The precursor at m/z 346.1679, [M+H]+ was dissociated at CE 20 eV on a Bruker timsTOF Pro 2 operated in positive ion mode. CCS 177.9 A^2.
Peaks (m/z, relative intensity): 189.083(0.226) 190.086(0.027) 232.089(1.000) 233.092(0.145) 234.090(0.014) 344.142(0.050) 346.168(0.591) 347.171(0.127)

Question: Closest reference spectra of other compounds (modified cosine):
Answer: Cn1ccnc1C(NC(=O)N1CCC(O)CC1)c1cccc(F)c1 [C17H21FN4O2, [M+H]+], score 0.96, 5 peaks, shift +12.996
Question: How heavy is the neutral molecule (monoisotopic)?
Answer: 345.1601
Question: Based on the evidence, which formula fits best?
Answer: C17H20FN5O2
Question: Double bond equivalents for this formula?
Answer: 10
Question: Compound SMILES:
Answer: Cn1ccnc1C(NC(=O)N1CCNC(=O)CC1)c1cccc(F)c1
